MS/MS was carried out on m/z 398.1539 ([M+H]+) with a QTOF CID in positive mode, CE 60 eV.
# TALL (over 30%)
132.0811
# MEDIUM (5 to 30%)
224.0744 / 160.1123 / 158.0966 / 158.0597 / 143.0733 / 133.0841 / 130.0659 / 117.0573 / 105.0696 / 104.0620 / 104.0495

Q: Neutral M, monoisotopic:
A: 397.1460
Q: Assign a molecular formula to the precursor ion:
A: C21H24N3O3S+
Q: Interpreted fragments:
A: 224.0744 C11H14NO2S+; 158.0966 C11H12N+; 158.0597 C10H8NO+; 132.0811 C9H10N+; 117.0573 C8H7N+; 105.0696 C8H9+; 104.0620 C8H8+; 104.0495 C7H6N+
Q: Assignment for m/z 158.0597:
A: C10H8NO+
Q: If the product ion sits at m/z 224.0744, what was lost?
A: C10H10N2O
Q: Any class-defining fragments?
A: 130.0659 = indolylmethyl (quinolinium)
Q: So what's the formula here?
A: C21H23N3O3S
Q: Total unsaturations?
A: 12
Q: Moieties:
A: amide, aniline nitrogen, sulfonamide, benzene ring, indole
Q: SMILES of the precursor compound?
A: Cc1[nH]c2ccccc2c1C(=O)NC(C)c1ccc(N2CCCS2(=O)=O)cc1
Q: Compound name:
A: N-{1-[4-(1,1-dioxo-1lambda6,2-thiazolidin-2-yl)phenyl]ethyl}-2-methyl-1H-indole-3-carboxamide
